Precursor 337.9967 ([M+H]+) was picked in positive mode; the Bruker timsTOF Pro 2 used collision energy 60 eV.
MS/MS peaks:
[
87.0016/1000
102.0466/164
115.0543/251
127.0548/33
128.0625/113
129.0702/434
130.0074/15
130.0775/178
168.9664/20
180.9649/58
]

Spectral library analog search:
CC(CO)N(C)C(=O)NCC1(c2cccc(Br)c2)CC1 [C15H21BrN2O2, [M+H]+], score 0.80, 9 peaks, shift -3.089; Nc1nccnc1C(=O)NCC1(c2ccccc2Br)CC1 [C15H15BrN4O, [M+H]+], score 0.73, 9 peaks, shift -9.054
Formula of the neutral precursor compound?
C13H12BrN3OS
Report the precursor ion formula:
C13H13BrN3OS+
Groups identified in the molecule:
amide; benzene ring; aryl bromide
Inferred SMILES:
c1ccc(C2(NC(=O)c3cnns3)CCC2)cc1Br
